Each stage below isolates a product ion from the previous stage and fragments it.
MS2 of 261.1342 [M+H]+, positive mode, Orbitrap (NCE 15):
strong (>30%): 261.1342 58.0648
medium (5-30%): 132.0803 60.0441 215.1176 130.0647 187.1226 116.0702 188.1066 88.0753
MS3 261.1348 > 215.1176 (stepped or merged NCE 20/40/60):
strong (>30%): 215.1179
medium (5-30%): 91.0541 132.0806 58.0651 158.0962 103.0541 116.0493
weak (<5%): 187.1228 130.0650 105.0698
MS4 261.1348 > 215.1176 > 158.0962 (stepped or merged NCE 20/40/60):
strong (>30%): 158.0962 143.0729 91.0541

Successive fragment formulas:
C13H17N4O2+ -(H2N2O)-> C13H15N2O+ -(C2H3NO)-> C11H12N+
1. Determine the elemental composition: C13H16N4O2
2. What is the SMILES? CC(O)CNC(=O)Cn1cc(-c2ccccc2)nn1
